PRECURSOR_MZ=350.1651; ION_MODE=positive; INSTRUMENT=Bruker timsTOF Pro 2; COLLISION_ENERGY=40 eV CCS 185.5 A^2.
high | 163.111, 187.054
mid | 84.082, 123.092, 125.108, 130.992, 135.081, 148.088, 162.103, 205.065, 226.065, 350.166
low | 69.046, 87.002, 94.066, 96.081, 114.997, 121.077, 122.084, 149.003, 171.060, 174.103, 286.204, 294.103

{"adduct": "[M+H]+", "formula": "C16H23N5O2S", "smiles": "N(c1nc(C)c2c(n1)CCCC2)S(=O)(=O)c1cn(CC(C)C)cn1", "name": "N-(4-methyl-5,6,7,8-tetrahydroquinazolin-2-yl)-1-(2-methylpropyl)-1H-imidazole-4-sulfonamide"}
